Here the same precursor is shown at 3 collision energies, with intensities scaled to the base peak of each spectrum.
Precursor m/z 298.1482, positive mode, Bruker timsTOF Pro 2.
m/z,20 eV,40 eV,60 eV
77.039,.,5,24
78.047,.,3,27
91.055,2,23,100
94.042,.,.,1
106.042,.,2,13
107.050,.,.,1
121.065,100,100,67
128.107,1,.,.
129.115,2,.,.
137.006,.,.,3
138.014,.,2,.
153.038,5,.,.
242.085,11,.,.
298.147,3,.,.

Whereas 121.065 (C8H9O+) is the most intense fragment under gentle conditions, 91.055 (C7H7+) prevails under harsh ones.
State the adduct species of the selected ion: [M+H]+
Top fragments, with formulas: 242.085 C11H16NO3S+, 121.065 C8H9O+, 106.042 C7H6O+, 91.055 C7H7+, 78.047 C6H6+, 77.039 C6H5+
Suggest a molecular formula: C15H23NO3S
Proposed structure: COc1cccc(CS(=O)C(C)C(=O)NC(C)(C)C)c1
